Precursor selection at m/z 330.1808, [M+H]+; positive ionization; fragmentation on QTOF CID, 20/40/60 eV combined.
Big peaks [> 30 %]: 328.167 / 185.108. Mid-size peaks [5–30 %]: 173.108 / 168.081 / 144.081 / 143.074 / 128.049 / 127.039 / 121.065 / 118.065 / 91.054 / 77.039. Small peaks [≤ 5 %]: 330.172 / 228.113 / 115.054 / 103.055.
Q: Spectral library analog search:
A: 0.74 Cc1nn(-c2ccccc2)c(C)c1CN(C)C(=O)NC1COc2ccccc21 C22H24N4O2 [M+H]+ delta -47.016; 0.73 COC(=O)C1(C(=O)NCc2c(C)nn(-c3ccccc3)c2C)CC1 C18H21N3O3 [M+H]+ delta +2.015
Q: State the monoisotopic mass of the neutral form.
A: 329.1739
Q: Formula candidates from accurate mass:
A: C15H27ClF3NO (+0.6 ppm), C18H23N3O3 (-1.3 ppm), C15H24FN3O4 (-4.7 ppm), C11H28N3O6P (+5.9 ppm), C9H28N7O2PS (-8.4 ppm); 35 CHNOPSFCl formulas within 10 ppm
Q: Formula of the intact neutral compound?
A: C18H23N3O3
Q: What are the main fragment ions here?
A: 144.081 C10H10N+; 121.065 C8H9O+; 91.054 C7H7+
Q: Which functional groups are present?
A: amide, methoxy, benzene ring, piperidine, pyrazole
Q: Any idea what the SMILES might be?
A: COc1ccccc1COC1CCN(C(=O)c2cn[nH]c2C)CC1
Q: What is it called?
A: 4-[(2-methoxyphenyl)methoxy]-1-(5-methyl-1H-pyrazole-4-carbonyl)piperidine
